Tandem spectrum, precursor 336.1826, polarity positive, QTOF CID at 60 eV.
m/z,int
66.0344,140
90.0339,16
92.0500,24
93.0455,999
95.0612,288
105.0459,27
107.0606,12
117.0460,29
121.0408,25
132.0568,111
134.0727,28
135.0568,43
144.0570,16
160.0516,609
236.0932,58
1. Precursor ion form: [M+H]+
2. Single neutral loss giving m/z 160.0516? C11H16N2
3. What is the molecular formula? C19H21N5O
4. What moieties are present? amide; benzene ring; imidazole
5. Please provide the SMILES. Cc1cnc(C(=O)Nc2nc3ccccc3n2C2CCCCC2)cn1
